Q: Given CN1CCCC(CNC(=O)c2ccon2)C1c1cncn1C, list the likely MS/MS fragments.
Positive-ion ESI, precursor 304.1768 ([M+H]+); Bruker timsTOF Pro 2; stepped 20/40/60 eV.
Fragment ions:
idx,m/z,intensity [%],label
1,83.061,15,C4H7N2+
2,95.063,24,C5H7N2+
3,110.097,55,C7H12N+
4,161.108,10,C10H13N2+
5,192.150,16,C11H18N3+
6,204.114,17,C11H14N3O+
7,273.135,56,C14H17N4O2+
8,304.177,100,C15H22N5O2+
